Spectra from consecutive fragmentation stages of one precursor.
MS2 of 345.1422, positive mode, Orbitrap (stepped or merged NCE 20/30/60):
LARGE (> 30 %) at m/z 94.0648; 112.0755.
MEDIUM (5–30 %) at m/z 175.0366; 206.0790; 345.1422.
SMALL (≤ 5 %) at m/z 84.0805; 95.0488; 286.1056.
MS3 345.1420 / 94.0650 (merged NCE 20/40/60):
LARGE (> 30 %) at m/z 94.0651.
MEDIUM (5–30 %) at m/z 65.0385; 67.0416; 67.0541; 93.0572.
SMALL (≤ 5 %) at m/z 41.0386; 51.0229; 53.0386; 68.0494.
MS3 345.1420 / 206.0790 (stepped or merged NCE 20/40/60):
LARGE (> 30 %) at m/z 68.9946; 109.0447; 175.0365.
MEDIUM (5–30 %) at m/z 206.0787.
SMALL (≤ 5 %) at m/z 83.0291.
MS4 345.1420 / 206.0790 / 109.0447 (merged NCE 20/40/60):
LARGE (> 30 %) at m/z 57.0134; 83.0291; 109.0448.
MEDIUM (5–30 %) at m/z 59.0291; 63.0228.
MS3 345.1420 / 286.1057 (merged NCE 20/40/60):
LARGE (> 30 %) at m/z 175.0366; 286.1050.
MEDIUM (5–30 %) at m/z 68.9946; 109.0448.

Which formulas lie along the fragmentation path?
C16H20F3N2O3+, minus C10H12F3NO3 gives C6H8N+
C16H20F3N2O3+, minus C7H9NO2 gives C9H11F3NO+
C16H20F3N2O3+, minus C2H5NO gives C14H15F3NO2+
{"adduct": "[M+H]+", "formula": "C16H19F3N2O3", "smiles": "CN(Cc1ccc(OC(F)(F)F)cc1)C(=O)C1CC2OCCC2N1", "name": "rac-(3aR,5R,6aR)-N-methyl-N-{[4-(trifluoromethoxy)phenyl]methyl}-hexahydro-2H-furo[3,2-b]pyrrole-5-carboxamide"}
